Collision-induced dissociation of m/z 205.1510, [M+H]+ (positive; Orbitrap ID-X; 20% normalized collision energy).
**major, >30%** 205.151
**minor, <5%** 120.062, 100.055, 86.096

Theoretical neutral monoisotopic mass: 204.1438. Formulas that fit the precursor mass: C10H18F2N2 (-0.4 ppm). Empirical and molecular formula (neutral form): C10H18F2N2. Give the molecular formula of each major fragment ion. 120.062 C5H8F2N+. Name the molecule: 3',3'-Difluoro-1,4'-bipiperidine. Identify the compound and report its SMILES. FC1(F)CNCCC1N1CCCCC1.
